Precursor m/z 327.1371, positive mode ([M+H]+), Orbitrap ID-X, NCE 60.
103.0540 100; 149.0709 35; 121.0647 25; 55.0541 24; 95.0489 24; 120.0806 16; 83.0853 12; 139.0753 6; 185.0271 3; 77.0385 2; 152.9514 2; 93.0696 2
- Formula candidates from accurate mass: C10H20ClF5N4 (+0.5 ppm), C15H22N2O4S (-0.6 ppm), C12H23FN2O5S (-4.1 ppm); 27 CHNOPSFCl formulas within 5 ppm
- Elemental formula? C15H22N2O4S
- Ion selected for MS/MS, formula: C15H23N2O4S+
- MS2 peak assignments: 121.0647 C8H9O+; 103.0540 C8H7+; 95.0489 C6H7O+; 83.0853 C6H11+; 55.0541 C4H7+
- Compound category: Benzene and substituted derivatives / Benzenesulfonamides
- Compound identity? Hydroxyhexamide
- Propose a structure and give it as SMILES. c1(C(C)O)ccc(S(=O)(=O)NC(=O)NC2CCCCC2)cc1
